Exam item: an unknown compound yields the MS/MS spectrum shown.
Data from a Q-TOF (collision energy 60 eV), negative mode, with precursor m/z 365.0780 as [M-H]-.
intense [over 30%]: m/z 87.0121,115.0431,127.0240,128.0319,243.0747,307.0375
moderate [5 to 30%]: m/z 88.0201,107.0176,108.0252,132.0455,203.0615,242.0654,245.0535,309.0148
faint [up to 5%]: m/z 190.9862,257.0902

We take [M-H]-, so the intact neutral weighs 365.0780 + 1.0073 = 366.0853 Da.
Taking C17H16F2N2O3S from the 150 candidates at 10 ppm (+0.8 ppm error, RDBE 10).
MS2 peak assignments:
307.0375 C14H9F2N2O2S-, loss of C3H6O
132.0455 C8H6NO-, loss of C9H9F2NO2S
128.0319 C6H4F2N-, loss of C11H11NO3S
115.0431 C8H5N-, loss of C9H10F2NO3S
108.0252 C6H3FN-, loss of C11H12FNO3S
Bond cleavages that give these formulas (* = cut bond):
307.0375 *C1Cc2cc(S(=O)(=O)Nc3cc(F)cc(F)c3)ccc2N1*
128.0319 *Nc1cc(F)cc(F)c1
Conclusion: 1-acetyl-N-(3,5-difluorophenyl)-2-methyl-2,3-dihydro-1H-indole-5-sulfonamide, C17H16F2N2O3S, c12cc(S(=O)(=O)Nc3cc(F)cc(F)c3)ccc1N(C(C)=O)C(C)C2.
